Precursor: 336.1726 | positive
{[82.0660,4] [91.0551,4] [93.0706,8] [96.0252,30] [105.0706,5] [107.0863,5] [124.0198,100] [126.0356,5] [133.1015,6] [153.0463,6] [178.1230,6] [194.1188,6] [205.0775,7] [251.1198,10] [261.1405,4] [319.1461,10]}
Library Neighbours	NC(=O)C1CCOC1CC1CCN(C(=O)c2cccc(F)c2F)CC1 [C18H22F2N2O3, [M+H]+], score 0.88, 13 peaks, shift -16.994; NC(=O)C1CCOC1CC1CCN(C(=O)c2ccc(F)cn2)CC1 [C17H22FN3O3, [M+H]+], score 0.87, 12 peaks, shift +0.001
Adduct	[M+H]+
Candidate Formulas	C17H22FN3O3 (+2.4 ppm), C14H27Cl2N5 (+2.9 ppm), C20H21N3O2 (+5.8 ppm), C15H22ClN7 (+8.4 ppm); 37 CHNOPSFCl formulas within 10 ppm
Formula	C17H22FN3O3
Precursor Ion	C17H23FN3O3+
Fragments	319.1461 C17H20FN2O3+; 251.1198 C13H16FN2O2+; 205.0775 C11H10FN2O+; 178.1230 C11H16NO+; 153.0463 C7H6FN2O+; 133.1015 C10H13+; 124.0198 C6H3FNO+; 96.0252 C5H3FN+
Neutral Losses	H3N (ammonia) to 319.1461
Smiles	NC(=O)C1CCOC1CC1CCN(C(=O)c2cncc(F)c2)CC1
Instrument	Bruker timsTOF Pro 2
Collision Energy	40 eV
Ccs	173.3
